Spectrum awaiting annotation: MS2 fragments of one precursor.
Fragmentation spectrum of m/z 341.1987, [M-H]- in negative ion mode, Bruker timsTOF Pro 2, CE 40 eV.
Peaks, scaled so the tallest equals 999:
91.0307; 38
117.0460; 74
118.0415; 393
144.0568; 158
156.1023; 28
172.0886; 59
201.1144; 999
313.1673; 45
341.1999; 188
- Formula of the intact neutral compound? C19H26N4O2
- Annotated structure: CC(C)C1CCOC1C(=O)N1CCC(Nc2ccc(C#N)cn2)CC1
- Which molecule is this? 6-({1-[(2R,3R)-3-(propan-2-yl)oxolane-2-carbonyl]piperidin-4-yl}amino)pyridine-3-carbonitrile
